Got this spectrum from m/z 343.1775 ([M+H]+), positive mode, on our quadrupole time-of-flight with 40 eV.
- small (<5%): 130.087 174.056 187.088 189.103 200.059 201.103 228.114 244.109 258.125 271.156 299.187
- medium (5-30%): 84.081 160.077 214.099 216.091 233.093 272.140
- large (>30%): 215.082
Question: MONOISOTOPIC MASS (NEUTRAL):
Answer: 342.1692
Question: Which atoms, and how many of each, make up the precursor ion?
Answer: C18H23N4O3+
Question: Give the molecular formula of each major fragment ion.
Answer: 272.140 C15H18N3O2+; 216.091 C12H12N2O2+; 215.082 C12H11N2O2+; 214.099 C12H12N3O+; 200.059 C11H8N2O2+; 84.081 C5H10N+
Question: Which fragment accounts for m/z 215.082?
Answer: C12H11N2O2+
Question: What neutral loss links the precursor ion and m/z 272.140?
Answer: C3H5NO
Question: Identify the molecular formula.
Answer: C18H22N4O3
Question: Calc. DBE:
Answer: 10
Question: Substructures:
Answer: amide; lactam; methoxy; benzene ring; imidazole
Question: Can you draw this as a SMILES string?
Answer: c1(C(=O)N2CCCNC(=O)C2C)nc(-c2cccc(OC)c2)[nH]c1C
Question: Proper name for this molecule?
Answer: (3S)-4-[2-(3-methoxyphenyl)-5-methyl-1H-imidazole-4-carbonyl]-3-methyl-1,4-diazepan-2-one
